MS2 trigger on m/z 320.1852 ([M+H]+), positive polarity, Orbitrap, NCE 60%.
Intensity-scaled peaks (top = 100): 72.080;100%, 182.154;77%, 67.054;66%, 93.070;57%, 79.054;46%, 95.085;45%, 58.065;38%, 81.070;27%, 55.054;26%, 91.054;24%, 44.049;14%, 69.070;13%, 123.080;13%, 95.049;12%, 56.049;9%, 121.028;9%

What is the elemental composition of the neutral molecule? C18H25NO4
What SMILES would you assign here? O=C(O)c1ccccc1OCCN1CCCC2(CCOCC2)C1
